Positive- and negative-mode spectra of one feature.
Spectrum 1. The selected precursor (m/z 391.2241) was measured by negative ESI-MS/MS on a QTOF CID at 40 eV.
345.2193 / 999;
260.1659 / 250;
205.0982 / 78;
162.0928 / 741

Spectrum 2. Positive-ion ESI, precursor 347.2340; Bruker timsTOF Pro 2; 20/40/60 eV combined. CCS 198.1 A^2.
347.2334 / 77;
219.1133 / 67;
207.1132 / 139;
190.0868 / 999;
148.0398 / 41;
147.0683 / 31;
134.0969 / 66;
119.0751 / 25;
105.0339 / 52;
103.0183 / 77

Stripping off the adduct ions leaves 346.2259 from 391.2241 as [M+HCOO]-; 346.2267 from 347.2340 as [M+H]+.
Formula: C20H30N2O3
Fragments: from the [M+H]+ precursor, 219.1133 C12H15N2O2+; 207.1132 C11H15N2O2+; 190.0868 C11H12NO2+; 134.0969 C9H12N+; 103.0183 C7H3O+
Smiles: CC(C)NC(=O)c1ccc(C(=O)NCC2CCOC2C(C)(C)C)cc1
